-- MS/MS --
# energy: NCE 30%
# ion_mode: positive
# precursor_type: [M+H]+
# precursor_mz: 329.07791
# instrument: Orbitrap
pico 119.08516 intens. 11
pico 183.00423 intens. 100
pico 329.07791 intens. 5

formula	C17H16N2OS2
fragments	183.00423 C7H7N2S2+, 119.08516 C9H11+
rdbe	11
smiles	Cc1ccc(CC(=O)Nc2nc(-c3cccs3)cs2)c(C)c1
